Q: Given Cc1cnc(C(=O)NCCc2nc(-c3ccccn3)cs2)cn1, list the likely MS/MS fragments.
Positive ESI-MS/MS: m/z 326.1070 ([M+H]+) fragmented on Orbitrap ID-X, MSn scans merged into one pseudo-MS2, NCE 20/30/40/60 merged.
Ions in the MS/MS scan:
strong (>30%): 136.021 189.048
medium (5-30%): 65.039 78.034 92.049 96.044 109.011 110.060 326.107
weak (<5%): 51.023 135.014
